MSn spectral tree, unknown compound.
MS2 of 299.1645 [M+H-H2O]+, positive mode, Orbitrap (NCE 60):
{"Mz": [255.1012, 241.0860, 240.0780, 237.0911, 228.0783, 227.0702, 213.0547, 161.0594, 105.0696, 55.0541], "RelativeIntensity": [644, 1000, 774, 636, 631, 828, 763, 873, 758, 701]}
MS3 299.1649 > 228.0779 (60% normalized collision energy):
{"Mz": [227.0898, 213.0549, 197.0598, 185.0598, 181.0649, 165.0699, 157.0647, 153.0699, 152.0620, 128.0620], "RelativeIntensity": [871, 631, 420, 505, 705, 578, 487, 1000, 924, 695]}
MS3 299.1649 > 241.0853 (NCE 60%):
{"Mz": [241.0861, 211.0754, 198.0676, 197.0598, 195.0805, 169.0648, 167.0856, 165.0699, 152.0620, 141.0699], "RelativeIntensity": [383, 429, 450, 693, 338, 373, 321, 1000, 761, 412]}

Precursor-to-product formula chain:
C19H23O3+ -(C5H11)-> C14H12O3+
C19H23O3+ -(C4H10)-> C15H13O3+
What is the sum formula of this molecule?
C19H24O4
Which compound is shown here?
6-[(3E,5E,7S)-5,7-dimethyl-2-oxonona-3,5-dienyl]-2,4-dihydroxy-3-methylbenzaldehyde
Elucidated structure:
C(C)(C=CC(=O)Cc1cc(O)c(C)c(O)c1C=O)=CC(C)CC
